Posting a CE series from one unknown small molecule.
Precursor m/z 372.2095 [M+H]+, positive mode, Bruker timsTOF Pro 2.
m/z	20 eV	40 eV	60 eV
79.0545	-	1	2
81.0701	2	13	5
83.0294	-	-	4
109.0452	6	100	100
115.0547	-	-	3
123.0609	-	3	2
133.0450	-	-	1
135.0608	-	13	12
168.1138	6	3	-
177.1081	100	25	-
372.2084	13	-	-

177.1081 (C12H14F+) rules the low-energy spectrum, and 109.0452 (C7H6F+) rules the high-energy one.
Predicted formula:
C21H26FN3O2
Structure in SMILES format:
Cc1noc(C2CCN(C(=O)C3(c4cccc(F)c4)CCCCC3)CC2)n1
